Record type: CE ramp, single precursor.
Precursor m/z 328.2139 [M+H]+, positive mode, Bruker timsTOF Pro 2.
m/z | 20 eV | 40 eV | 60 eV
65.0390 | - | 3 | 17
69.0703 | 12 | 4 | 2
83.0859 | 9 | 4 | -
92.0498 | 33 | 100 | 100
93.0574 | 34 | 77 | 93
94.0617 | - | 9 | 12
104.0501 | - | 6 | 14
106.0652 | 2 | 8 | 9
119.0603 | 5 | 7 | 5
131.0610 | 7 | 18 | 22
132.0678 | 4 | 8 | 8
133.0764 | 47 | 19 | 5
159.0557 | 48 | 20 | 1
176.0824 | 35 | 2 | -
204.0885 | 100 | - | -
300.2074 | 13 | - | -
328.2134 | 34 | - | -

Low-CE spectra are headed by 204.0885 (C9H10N5O+); high-CE spectra are headed by 92.0498 (C6H6N+).
{"fragments": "204.0885 C9H10N5O+, 176.0824 C9H10N3O+, 104.0501 C7H6N+, 93.0574 C6H7N+, 92.0498 C6H6N+, 69.0703 C5H9+, 65.0390 C5H5+", "formula": "C18H25N5O", "smiles": "CC(C)CC1(CNC(=O)c2cn(Cc3cccnc3)nn2)CCC1"}
